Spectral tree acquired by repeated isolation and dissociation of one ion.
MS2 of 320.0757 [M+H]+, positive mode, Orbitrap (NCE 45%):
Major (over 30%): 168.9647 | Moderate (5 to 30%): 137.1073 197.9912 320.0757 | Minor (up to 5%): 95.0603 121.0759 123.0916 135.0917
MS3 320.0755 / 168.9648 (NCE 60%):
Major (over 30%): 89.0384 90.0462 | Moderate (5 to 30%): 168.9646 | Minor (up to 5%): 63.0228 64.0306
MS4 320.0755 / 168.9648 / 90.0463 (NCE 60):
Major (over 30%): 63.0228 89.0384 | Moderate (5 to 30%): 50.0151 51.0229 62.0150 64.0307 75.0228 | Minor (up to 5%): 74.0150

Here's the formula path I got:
C15H19BrN3+, minus C8H13N3 gives C7H6Br+, minus Br gives C7H6+
FORMULA: C15H18BrN3
SMILES: Cc1cnn(CC2CN(Cc3cccc(Br)c3)C2)c1
